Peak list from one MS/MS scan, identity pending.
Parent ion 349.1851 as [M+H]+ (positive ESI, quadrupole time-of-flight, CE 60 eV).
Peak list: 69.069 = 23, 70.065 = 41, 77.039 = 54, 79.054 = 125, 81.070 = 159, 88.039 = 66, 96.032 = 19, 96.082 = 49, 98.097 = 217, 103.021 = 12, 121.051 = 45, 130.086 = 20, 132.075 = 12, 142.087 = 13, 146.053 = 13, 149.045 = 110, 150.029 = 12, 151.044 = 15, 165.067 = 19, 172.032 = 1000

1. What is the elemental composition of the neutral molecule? C15H23F3N4O2
2. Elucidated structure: C1CCC(OCCC)CCN1C(=O)Nc1cn(C)nc1C(F)(F)F
3. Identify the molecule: N-[1-methyl-3-(trifluoromethyl)-1H-pyrazol-4-yl]-4-propoxyazepane-1-carboxamide
